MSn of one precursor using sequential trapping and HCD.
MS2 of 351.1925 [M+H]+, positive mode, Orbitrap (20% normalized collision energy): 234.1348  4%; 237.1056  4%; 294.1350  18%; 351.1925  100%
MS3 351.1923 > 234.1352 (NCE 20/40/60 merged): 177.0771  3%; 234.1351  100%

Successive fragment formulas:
C19H23N6O+ -(C8H7N)-> C11H16N5O+
Question: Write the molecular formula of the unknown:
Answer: C19H22N6O
Question: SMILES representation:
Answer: CN1CCN(c2cc(NC(=O)Cn3ccc4ccccc43)ncn2)CC1
